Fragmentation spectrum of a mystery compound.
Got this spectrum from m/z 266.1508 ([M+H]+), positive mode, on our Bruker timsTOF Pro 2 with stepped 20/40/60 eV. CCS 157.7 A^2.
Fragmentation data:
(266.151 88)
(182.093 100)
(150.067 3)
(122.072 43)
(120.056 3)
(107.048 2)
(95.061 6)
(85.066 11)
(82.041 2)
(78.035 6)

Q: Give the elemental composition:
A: C13H19N3O3
Q: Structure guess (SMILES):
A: C1CCC(C)(c2nnc3n2CCC(C(=O)OC)C3)O1
